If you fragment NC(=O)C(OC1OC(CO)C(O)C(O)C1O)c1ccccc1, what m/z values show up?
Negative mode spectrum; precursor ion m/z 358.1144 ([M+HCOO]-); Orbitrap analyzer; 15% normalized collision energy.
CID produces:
Mz 312.1072 Int 999; Mz 150.0560 Int 207 "C8H8NO2-"; Mz 161.0456 Int 180 "C6H9O5-"; Mz 44.9980 Int 114 "CHO2-"; Mz 101.0245 Int 34 "C4H5O3-"; Mz 71.0138 Int 28 "C3H3O2-"; Mz 358.1116 Int 23; Mz 113.0245 Int 20 "C5H5O3-"
